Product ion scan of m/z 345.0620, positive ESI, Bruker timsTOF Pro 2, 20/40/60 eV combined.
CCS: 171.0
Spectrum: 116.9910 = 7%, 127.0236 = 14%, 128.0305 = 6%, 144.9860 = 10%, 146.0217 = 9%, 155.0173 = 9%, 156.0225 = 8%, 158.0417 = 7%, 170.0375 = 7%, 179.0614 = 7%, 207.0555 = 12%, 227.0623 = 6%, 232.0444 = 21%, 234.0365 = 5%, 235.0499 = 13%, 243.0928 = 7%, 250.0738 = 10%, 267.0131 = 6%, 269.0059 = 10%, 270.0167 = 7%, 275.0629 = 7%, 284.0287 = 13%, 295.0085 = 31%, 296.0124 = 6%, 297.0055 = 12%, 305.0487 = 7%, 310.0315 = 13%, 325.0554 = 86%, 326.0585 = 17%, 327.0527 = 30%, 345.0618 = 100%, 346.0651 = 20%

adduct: [M+H]+
fragments: 325.0554 C15H12ClF2N2O2+, 310.0315 C14H9ClF2N2O2+, 305.0487 C15H11ClFN2O2+, 295.0085 C13H6ClF2N2O2+, 275.0629 C14H9F2N2O2+, 207.0555 C13H7N2O+, 158.0417 C7H6F2NO+, 146.0217 C6H3F3N+
formula: C15H12ClF3N2O2
rdbe: 9
smiles: COc1ccc(N(C)C(=O)c2cccnc2C(F)(F)F)cc1Cl
